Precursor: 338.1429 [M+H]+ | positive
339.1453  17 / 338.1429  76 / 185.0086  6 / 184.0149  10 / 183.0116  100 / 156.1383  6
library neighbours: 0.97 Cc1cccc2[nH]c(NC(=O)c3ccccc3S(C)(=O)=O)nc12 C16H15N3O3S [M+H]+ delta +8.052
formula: C17H23NO4S
precursor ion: C17H24NO4S+
fragments: 183.0116 C8H7O3S+, 156.1383 C9H18NO+
smiles: CS(=O)(=O)c1ccccc1C(=O)N1CCC(C2CCOC2)CC1
instrument: Bruker timsTOF Pro 2
collision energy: 20 eV
ccs: 176.6
